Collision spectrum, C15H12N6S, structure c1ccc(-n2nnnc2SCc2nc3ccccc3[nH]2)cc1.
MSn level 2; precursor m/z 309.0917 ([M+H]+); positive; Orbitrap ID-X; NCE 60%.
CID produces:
m/z 119.0602:100(C7H7N2+) 131.0603:92(C8H7N2+) 163.0326:77(C8H7N2S+) 164.0405:22(C8H8N2S+) 92.0492:4 44.9792:4(CHS+) 104.0493:3 132.0681:2(C8H8N2+)
